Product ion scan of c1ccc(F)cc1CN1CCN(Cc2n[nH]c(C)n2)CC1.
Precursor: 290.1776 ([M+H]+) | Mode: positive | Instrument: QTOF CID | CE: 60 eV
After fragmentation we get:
pk 149.0644 4
pk 135.0481 3
pk 115.0536 3
pk 109.0453 100
pk 103.0540 4
pk 98.0845 3
pk 97.0762 9
pk 83.0296 17
Collision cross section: 165.1
